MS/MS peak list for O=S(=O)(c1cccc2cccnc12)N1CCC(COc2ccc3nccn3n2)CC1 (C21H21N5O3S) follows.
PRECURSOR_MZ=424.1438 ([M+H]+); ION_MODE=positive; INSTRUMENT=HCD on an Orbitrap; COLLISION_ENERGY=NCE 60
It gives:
<mzs>289.101 221.038 210.022 192.011 156.055 146.060 136.050 128.049 98.096 96.081 69.057</mzs>
<intensities>13 3 51 78 5 90 14 100 2 4 2</intensities>
<label>"C15H17N2O2S+" "C10H9N2O2S+" "" "C9H6NO2S+" "C9H6N3+" "" "C6H6N3O+" "C9H6N+" "C6H12N+" "C6H10N+" "C4H7N+"</label>
